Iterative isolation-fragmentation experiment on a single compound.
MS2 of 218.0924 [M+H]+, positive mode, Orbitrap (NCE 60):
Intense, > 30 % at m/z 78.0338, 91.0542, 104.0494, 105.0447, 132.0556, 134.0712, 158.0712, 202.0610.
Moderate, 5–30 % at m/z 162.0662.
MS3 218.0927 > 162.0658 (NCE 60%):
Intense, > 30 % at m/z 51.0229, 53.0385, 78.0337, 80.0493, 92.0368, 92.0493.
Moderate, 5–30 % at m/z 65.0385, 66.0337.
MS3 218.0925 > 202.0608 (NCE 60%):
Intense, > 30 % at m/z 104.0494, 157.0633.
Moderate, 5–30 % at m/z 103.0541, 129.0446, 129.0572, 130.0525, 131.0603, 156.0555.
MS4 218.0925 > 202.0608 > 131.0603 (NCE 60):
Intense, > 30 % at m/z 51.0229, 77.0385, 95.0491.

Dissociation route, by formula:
C11H12N3O2+ -(C3H4O)-> C8H8N3O+
C11H12N3O2+ -(CH4)-> C10H8N3O2+
Q: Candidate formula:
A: C11H11N3O2
Q: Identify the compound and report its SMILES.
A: Cn1ncc2c(C(=O)O)cc(C3CC3)nc21
